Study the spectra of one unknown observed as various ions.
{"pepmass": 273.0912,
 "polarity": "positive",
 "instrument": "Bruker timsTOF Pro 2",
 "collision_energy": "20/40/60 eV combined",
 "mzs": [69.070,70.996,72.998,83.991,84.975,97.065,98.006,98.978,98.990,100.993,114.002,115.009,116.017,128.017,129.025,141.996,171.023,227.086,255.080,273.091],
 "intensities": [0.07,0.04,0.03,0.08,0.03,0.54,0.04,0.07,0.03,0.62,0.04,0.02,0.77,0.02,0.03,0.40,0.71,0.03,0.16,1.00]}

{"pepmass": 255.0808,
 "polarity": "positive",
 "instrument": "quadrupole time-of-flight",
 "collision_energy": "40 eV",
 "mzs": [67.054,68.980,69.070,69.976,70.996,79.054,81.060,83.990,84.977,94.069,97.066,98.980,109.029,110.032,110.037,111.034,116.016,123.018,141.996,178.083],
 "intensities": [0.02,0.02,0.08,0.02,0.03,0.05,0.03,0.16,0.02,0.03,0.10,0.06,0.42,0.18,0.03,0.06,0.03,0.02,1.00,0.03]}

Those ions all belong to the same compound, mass 272.0839 from 273.0912 as [M+H]+; 272.0841 from 255.0808 as [M+H-H2O]+.
Formula	C11H16N2O4S
Fragments	from the [M+H]+ precursor, 171.023 C6H7N2O2S+, 141.996 C5H4NO2S+, 116.017 C4H6NOS+, 100.993 C3H3NOS+, 97.065 C6H9O+
Smiles	CCCC(CNC(=O)c1cc(OC)ns1)C(=O)O
